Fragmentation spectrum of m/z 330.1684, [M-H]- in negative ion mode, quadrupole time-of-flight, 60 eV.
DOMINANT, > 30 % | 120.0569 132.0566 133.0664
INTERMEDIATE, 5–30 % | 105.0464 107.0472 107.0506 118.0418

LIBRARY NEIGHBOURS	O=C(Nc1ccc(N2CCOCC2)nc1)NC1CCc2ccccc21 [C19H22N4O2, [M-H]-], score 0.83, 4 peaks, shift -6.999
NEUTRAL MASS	331.1757
FORMULA	C15H21N7O2
RDBE	9
GROUPS	urea, pyridine, morpholine
SMILES	CCn1cnnc1CNC(=O)Nc1ccc(N2CCOCC2)nc1
NAME	3-[(4-ethyl-4H-1,2,4-triazol-3-yl)methyl]-1-[6-(morpholin-4-yl)pyridin-3-yl]urea
